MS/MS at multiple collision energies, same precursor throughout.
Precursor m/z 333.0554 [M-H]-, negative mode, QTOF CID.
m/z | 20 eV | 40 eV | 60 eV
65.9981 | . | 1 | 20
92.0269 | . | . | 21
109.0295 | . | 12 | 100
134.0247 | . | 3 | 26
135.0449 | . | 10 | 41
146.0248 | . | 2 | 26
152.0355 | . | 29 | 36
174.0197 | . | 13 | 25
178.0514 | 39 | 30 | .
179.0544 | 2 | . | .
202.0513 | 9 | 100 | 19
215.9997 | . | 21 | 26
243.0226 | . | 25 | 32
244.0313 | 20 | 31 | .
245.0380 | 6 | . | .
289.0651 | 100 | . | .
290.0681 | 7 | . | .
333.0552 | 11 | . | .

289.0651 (C14H13N2O3S-) rules the low-energy spectrum, and 109.0295 (C6H5O2-) rules the high-energy one.
{"fragments": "289.0651 C14H13N2O3S-; 243.0226 C12H7N2O2S-; 178.0514 C9H8NO3-; 152.0355 C7H6NO3-; 146.0248 C8H4NO2-; 135.0449 C8H7O2-; 134.0247 C7H4NO2-; 109.0295 C6H5O2-", "formula": "C15H14N2O5S", "smiles": "O=C(O)c1csc(CCNC(=O)c2cccc3c2OCCO3)n1"}
